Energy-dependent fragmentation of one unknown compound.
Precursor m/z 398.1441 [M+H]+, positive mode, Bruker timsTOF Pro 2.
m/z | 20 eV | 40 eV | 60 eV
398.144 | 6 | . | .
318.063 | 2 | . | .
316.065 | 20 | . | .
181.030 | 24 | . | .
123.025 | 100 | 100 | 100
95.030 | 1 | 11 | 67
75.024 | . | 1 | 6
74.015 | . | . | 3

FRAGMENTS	316.065 C13H15FNO5S+, 181.030 C9H6FO3+, 123.025 C7H4FO+, 95.030 C6H4F+
FORMULA	C19H24FNO5S
SMILES	O=C(OCC(=O)N(C1CCCCC1)C1CCS(=O)(=O)C1)c1ccc(F)cc1
NAME	[cyclohexyl(1,1-dioxo-1lambda6-thiolan-3-yl)carbamoyl]methyl 4-fluorobenzoate
